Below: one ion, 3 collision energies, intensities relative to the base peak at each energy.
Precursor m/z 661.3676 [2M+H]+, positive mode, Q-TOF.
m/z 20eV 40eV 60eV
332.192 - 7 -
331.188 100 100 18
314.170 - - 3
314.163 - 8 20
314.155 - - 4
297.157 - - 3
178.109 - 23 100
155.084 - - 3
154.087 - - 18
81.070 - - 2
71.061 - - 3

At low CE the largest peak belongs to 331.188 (C16H23N6O2+); by high CE, 178.109 (C8H12N5+) is largest.
FORMULA: C16H22N6O2
SMILES: CCC1CC(C(=O)Nc2cn(C)nc2-c2cnn(C)c2)CC(=O)N1
